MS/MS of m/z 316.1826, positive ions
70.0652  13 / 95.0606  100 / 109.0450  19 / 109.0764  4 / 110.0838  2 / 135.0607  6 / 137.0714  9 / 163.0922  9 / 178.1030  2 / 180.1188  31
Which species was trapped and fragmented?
[M+H]+
Which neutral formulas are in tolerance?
C10H24ClF2N7 (+1.1 ppm), C18H22FN3O (+2.0 ppm), C17H27ClFNO (-3.8 ppm), C15H26FN3OS (-8.7 ppm), C11H27FN3O4P (+9.5 ppm); 22 CHNOPSFCl formulas within 10 ppm
Molecular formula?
C18H22FN3O
Any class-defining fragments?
109.0450 = fluorobenzyl; 70.0652 = pyrrolinium (proline/pyrrolidine immonium)
Candidate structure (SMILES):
Cn1cc(CCC(=O)N2CCCC2Cc2cccc(F)c2)cn1
Instrument:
Bruker timsTOF Pro 2
Energy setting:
40 eV
Collision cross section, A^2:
169.0
